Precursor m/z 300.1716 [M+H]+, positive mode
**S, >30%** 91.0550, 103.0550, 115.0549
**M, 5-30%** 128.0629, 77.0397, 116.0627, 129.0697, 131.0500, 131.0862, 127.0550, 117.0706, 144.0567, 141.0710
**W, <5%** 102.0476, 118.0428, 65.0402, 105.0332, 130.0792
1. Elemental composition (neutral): C17H21N3O2
2. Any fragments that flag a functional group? 91.0550 = benzyl/tropylium; 77.0397 = phenyl
3. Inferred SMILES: O=C(c1ccccc1C1CCC1)N1CCN2C(=O)NCC2C1
4. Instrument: Bruker timsTOF Pro 2
5. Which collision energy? 60 eV
6. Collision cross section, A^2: 171.9
